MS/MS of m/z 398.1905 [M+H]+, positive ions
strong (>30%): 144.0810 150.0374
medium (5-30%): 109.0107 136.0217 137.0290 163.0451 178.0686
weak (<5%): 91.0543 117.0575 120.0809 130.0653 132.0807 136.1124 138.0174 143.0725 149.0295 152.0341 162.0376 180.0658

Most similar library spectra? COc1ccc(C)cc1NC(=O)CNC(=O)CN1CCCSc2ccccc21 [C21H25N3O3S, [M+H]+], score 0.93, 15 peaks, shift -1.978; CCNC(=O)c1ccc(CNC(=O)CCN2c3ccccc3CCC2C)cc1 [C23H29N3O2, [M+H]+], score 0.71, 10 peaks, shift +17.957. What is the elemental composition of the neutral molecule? C22H27N3O2S. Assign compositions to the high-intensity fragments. 178.0686 C10H12NS+, 150.0374 C8H8NS+, 144.0810 C10H10N+, 136.0217 C7H6NS+, 109.0107 C6H5S+. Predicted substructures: amide; aniline nitrogen; thioether; benzene ring. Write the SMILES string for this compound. c1(NC(=O)CNC(=O)CN2CCCSc3ccccc32)c(C)cc(C)cc1C. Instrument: Bruker timsTOF Pro 2. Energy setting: 60 eV. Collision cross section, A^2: 203.1.
